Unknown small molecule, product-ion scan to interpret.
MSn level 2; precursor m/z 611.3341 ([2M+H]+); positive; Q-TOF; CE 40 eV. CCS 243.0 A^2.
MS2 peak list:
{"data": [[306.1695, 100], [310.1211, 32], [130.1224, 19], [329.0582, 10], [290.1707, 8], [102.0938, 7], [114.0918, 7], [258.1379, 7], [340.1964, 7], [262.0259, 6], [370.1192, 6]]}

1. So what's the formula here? C17H23NO4
2. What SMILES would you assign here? CCOCC1CCN(C(=O)Cc2ccc(C(=O)OC)cc2)C1
